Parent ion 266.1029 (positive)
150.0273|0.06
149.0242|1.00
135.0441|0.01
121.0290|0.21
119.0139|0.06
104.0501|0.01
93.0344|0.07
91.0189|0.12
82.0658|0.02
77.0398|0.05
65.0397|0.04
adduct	[M+H]+
candidate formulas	C13H15NO5 (+2.3 ppm), C6H13ClFN9 (-3.9 ppm), C8H16ClF4N3 (-4.8 ppm), C14H16FNOS (+7.4 ppm); 16 CHNOPSFCl formulas within 10 ppm
formula	C13H15NO5
fragments	149.0242 C8H5O3+, 121.0290 C7H5O2+, 91.0189 C6H3O+
diagnostic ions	77.0398 = phenyl
groups	amide; alcohol; benzene ring; pyrrolidine
smiles	c12cccc(C(=O)N3CC(O)CC3CO)c1OCO2
instrument	Bruker timsTOF Pro 2
collision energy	60 eV
ccs	156.6
